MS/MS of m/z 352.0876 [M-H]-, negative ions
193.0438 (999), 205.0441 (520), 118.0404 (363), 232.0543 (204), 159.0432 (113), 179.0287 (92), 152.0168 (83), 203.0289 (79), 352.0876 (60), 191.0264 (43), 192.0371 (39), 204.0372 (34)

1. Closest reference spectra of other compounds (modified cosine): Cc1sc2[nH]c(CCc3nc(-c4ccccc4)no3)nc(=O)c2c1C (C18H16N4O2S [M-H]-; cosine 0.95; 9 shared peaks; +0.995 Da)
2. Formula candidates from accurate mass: C17H15N5O2S (+0.7 ppm), C13H18ClF2N3O4 (-1.5 ppm), C14H13F6N3O (-4.0 ppm), C14H14ClF2N7 (-5.2 ppm); 99 CHNOPSFCl formulas within 10 ppm
3. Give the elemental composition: C17H15N5O2S
4. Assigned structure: c1ccc(-c2noc(CCc3nc(=O)c4c(C)c(C)sc4[nH]3)n2)nc1
5. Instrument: Bruker timsTOF Pro 2
6. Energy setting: 40 eV
7. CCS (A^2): 191.9
